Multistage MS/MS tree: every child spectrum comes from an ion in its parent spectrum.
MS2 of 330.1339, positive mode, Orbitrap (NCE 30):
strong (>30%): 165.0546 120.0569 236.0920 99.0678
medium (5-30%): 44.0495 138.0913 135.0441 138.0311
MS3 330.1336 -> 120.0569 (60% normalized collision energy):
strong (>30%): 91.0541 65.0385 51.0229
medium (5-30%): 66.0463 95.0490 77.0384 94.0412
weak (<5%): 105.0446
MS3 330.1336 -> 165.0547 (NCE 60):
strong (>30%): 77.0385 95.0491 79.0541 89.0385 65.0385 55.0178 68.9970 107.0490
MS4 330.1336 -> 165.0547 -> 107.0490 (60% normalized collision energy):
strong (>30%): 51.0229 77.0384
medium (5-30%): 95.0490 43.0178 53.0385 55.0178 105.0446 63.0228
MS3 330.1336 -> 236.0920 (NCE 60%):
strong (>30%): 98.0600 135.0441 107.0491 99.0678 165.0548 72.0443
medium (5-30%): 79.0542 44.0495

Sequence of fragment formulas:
C18H20NO5+ -(C10H12NO4)-> C8H8O+
C18H20NO5+ -(C9H11NO2)-> C9H9O3+ -(C2H2O2)-> C7H7O+
C18H20NO5+ -(C6H6O)-> C12H14NO4+
Ion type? [M+H]+. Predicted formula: C18H19NO5. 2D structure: CC(Oc1ccc2c(c1)OCO2)C(=O)NCCOc1ccccc1.
